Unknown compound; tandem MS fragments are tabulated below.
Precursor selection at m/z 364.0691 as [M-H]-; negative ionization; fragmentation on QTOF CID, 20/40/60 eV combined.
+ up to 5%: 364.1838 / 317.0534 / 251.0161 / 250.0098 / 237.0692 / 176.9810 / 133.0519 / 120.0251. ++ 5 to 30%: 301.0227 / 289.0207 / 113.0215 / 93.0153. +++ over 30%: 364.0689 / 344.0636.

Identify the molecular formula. C15H13F2N5O2S. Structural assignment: Cc1ccc(-n2nc(C)cc2NS(=O)(=O)c2ccc(F)cc2F)nn1. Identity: 2,4-difluoro-N-[3-methyl-1-(6-methylpyridazin-3-yl)-1H-pyrazol-5-yl]benzene-1-sulfonamide.
